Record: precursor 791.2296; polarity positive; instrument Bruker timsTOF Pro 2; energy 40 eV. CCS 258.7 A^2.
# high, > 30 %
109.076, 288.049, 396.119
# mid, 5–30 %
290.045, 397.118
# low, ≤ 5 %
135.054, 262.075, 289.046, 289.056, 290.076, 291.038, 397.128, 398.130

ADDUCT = [2M+H]+
NEUTRAL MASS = 395.1104
FRAGMENTS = 288.049 C15H11FNO2S+; 109.076 C6H9N2+
FORMULA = C21H18FN3O2S
SMILES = c1(CNC(=O)c2c(NC(=O)c3ccccc3F)sc3c2CCC3)cccnc1
NAME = 2-(2-fluorobenzamido)-N-[(pyridin-3-yl)methyl]-4H,5H,6H-cyclopenta[b]thiophene-3-carboxamide
